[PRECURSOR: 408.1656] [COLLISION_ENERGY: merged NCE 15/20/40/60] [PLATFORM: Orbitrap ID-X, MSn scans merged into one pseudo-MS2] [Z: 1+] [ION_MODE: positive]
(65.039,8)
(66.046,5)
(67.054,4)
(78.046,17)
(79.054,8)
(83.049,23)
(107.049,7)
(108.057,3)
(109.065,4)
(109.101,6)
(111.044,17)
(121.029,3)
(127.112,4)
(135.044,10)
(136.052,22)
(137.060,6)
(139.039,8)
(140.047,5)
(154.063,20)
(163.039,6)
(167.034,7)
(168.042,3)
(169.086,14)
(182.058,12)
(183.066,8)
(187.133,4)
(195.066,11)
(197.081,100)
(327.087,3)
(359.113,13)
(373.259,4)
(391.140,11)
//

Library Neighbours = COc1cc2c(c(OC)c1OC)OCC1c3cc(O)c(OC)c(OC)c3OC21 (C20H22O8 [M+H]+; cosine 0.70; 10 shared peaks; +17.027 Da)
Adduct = [M+NH4]+
Formula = C20H22O8
Rdbe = 10
Class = Isoflavanquinones
Np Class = Shikimates and Phenylpropanoids > Lignans > Dibenzocyclooctadienes lignans
Name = Abruquinone b
Smiles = COC1=C(OC)C(=O)C(C2COc3c(cc(OC)c(OC)c3OC)C2)=CC1=O
Main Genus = Abrus
